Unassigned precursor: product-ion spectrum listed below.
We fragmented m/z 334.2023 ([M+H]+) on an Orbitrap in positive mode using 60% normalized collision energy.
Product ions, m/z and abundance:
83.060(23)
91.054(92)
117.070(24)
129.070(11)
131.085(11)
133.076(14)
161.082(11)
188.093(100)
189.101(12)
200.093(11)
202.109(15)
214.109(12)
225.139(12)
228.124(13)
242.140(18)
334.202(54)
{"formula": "C20H23N5", "smiles": "Cc1cnn(-c2cc(N3CCC(Cc4ccccc4)CC3)ncn2)c1"}
